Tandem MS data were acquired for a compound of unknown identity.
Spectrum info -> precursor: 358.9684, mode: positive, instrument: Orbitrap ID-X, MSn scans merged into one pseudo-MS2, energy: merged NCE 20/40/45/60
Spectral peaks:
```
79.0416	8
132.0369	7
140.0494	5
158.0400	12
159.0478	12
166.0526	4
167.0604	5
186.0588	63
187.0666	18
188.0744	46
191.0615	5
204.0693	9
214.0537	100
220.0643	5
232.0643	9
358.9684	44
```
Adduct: [M+H]+
Formula: C12H8FIN2O2
Smiles: O=C(O)c1ccncc1Nc1ccc(I)cc1F
